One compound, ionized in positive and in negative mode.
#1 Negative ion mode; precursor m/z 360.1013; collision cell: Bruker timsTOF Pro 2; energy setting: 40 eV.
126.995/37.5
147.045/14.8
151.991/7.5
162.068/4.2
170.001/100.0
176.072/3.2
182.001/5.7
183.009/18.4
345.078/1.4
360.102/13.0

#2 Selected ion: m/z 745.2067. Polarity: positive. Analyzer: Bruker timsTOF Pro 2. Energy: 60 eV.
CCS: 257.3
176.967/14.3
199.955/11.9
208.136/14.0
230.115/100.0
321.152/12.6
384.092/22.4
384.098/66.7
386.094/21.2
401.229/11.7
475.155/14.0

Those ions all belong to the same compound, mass 361.1086 from 360.1013 as [M-H]-; 361.1087 from 745.2067 as [2M+Na]+.
{"formula": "C19H20ClNO4", "fragments": "from the [2M+Na]+ precursor, 230.115 C12H17NNaO2+", "smiles": "COc1cc2c(cc1OC)CCN(C(=O)c1cc(Cl)ccc1O)CC2", "name": "4-chloro-2-(7,8-dimethoxy-2,3,4,5-tetrahydro-1H-3-benzazepine-3-carbonyl)phenol"}
